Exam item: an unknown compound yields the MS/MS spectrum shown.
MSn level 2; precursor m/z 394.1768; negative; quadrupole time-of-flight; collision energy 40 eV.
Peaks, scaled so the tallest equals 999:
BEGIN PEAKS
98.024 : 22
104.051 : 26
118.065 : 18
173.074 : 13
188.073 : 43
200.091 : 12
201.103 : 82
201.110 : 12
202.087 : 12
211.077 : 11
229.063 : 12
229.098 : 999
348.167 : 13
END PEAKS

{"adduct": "[M+HCOO]-", "formula": "C21H23N3O2", "smiles": "O=C(NCC1(c2ccccn2)CC1)C1CC(=O)N(Cc2ccccc2)C1"}
